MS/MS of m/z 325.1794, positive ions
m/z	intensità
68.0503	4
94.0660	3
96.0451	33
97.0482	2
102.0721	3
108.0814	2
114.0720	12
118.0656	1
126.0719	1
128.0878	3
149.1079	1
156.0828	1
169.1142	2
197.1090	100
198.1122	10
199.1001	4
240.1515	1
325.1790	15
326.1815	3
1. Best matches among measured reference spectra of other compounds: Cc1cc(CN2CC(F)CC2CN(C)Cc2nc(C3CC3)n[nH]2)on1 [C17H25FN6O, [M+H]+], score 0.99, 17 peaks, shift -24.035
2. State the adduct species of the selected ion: [M+H]+
3. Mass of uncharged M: 324.1710
4. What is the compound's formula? C14H21FN6O2
5. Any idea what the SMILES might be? Cc1cc(CN2CC(F)CC2CN(C)Cc2nc(=O)[nH][nH]2)on1
6. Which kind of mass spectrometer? Bruker timsTOF Pro 2
7. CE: stepped 20/40/60 eV
8. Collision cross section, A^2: 171.3
